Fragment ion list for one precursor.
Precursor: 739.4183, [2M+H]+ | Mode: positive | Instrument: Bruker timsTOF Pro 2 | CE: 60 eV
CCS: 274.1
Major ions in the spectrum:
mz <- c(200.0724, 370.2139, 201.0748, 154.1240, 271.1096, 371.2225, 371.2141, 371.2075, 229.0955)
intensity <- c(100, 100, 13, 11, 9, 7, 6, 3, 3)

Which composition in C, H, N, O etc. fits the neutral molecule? C21H27N3O3
Elucidated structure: COc1ccc2nc(C)c(C(=O)NCCC(=O)N3CCCCCC3)cc2c1
